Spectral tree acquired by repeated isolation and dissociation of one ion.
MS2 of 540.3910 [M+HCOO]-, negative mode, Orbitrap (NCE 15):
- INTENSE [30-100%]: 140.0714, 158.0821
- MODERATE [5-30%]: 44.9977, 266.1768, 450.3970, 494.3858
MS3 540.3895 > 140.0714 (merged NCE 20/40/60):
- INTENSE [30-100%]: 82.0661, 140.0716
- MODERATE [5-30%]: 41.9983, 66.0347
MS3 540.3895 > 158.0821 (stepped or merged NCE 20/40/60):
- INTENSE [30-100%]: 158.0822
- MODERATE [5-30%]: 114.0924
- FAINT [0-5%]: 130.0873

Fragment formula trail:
C30H54NO7- -(C23H44O5)-> C7H10NO2-
C30H54NO7- -(C23H42O4)-> C7H12NO3-
formula: C29H53NO5
class: Amino acids, peptides, and analogues
smiles: C(C)CCCCC1C(=O)OC1CC(CCCCCCCCCCC)OC(=O)C(CC(C)C)NC=O
name: orlistat
